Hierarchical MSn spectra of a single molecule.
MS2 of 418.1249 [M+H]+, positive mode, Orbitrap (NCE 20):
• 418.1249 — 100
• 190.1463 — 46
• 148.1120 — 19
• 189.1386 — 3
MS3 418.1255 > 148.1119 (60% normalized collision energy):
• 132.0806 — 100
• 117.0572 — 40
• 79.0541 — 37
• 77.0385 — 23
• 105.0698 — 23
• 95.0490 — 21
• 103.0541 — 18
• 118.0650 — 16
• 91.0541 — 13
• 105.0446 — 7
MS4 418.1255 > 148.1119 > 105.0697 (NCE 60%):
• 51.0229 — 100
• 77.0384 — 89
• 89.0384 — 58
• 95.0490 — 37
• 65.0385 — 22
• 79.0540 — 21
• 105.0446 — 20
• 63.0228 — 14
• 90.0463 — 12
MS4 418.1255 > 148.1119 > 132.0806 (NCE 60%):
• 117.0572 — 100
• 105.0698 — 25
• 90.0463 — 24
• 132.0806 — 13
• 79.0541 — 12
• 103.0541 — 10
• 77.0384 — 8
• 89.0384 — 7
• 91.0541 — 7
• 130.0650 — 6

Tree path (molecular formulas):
C20H24N3O3S2+ -(C10H10N2O3S2)-> C10H14N+ -(C2H5N)-> C8H9+
C20H24N3O3S2+ -(C10H10N2O3S2)-> C10H14N+ -(CH4)-> C9H10N+
Question: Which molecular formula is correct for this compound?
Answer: C20H23N3O3S2
Question: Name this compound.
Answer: 1-(2,4-DIMETHYLPHENYL)-4-{[4-(3-METHYL-1,2-OXAZOL-5-YL)THIOPHEN-2-YL]SULFONYL}PIPERAZINE
Question: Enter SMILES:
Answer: Cc1ccc(N2CCN(S(=O)(=O)c3cc(-c4cc(C)no4)cs3)CC2)c(C)c1
